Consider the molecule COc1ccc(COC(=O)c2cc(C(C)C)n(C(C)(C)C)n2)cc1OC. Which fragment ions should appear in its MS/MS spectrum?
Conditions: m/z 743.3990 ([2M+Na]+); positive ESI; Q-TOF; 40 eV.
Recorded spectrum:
strong (>30%): 383.195
medium (5-30%): 327.132
weak (<5%): 151.076 283.142 339.205
